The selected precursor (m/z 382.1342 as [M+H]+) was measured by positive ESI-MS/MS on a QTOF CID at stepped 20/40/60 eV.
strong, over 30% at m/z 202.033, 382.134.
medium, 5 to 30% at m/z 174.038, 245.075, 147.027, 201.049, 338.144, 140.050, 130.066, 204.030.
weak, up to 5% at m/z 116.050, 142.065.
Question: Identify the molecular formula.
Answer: C19H19N5O2S
Question: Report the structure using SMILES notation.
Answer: Cc1ccccc1-c1nc(C(=O)N2CCN(c3cnn(C)c3)C(=O)C2)cs1
Question: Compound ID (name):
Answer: 1-(1-methyl-1H-pyrazol-4-yl)-4-[2-(2-methylphenyl)-1,3-thiazole-4-carbonyl]piperazin-2-one
